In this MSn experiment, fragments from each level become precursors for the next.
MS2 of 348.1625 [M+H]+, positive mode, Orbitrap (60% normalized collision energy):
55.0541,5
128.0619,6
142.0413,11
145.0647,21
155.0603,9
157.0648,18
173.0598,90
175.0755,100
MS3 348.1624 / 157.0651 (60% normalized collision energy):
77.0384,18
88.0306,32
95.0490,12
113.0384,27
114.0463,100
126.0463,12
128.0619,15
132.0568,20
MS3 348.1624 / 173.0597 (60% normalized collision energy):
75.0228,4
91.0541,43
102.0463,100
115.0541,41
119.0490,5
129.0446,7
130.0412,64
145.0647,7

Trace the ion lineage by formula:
C19H26NO3S+, minus C8H17NO2S gives C11H9O+
Neutral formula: C19H25NO3S. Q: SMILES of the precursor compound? CCN(C1CCCCC1)S(=O)(=O)c1ccc(OC)c2ccccc12.
